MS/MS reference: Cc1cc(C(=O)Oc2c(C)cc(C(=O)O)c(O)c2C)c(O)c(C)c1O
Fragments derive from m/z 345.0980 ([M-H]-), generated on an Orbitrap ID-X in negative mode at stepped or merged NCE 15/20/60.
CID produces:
55.0190,3 / 93.0710,7 <C7H9-> / 119.0504,17 <C8H7O-> / 137.0609,42 <C8H9O2-> / 163.0402,15 <C9H7O3-> / 181.0506,100 <C9H9O4-> / 345.0961,3
